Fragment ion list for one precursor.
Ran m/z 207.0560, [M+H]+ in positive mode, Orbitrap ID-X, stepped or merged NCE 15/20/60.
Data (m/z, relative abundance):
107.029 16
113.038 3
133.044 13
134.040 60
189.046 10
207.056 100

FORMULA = C10H7FN2O2
SMILES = O=C(O)c1cc(-c2ccccc2F)n[nH]1
